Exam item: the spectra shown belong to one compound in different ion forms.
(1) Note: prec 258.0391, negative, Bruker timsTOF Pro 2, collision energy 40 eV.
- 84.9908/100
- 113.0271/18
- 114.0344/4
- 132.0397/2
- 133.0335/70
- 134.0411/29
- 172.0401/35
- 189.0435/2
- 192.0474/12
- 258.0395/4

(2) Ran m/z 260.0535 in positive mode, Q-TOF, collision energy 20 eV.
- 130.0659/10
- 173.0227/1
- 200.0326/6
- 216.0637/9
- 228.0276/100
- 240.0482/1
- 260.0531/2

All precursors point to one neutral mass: 259.0464 from 258.0391 as [M-H]-, 259.0462 from 260.0535 as [M+H]+.
What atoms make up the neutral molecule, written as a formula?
C11H8F3NO3
Annotate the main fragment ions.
from the [M+H]+ precursor, 228.0276 C10H5F3NO2+; 216.0637 C10H9F3NO+; 200.0326 C9H5F3NO+
Library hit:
methyl 4-(trifluoromethoxy)-1H-indole-2-carboxylate
Proposed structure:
COC(=O)c1cc2c(OC(F)(F)F)cccc2[nH]1
